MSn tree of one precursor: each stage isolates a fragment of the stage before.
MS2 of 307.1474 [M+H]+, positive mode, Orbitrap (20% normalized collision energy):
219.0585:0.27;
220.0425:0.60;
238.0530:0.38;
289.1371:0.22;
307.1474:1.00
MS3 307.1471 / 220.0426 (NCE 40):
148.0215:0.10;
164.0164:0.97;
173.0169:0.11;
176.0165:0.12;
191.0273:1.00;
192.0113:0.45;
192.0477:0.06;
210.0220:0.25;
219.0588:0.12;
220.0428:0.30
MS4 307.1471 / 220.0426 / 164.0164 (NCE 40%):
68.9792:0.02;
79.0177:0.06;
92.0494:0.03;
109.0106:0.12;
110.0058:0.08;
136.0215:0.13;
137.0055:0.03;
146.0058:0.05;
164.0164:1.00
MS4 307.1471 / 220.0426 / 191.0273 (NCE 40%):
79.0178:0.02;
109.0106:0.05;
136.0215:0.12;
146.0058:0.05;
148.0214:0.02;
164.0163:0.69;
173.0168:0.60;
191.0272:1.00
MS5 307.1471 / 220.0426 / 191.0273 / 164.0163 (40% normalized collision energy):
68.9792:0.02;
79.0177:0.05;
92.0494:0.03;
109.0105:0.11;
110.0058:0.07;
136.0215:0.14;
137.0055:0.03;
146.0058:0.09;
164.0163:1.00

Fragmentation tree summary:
C16H23N2O2S+, minus C5H13N gives C11H10NO2S+, minus C3H4O gives C8H6NOS+
Formula	C16H22N2O2S
Smiles	CCn1ccc2sc(C)c(C(=O)NCCC(C)C)c2c1=O
